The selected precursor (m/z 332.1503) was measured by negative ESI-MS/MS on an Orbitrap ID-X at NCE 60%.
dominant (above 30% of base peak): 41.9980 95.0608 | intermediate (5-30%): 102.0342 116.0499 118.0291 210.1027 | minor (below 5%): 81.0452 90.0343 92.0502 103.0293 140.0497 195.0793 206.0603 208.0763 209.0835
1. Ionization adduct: [M-H]-
2. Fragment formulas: 210.1027 C13H12N3-; 195.0793 C12H9N3-; 118.0291 C7H4NO-; 116.0499 C8H6N-; 102.0342 C7H4N-; 95.0608 C5H7N2-; 81.0452 C4H5N2-; 41.9980 CNO-
3. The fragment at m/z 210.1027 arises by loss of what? C6H6N2O
4. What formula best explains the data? C19H19N5O
5. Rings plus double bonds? 13
6. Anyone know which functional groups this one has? amide; benzene ring; pyridine; pyrazole
7. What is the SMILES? Cc1cc(C)n(Cc2cccc(C(=O)NN=Cc3cccnc3)c2)n1
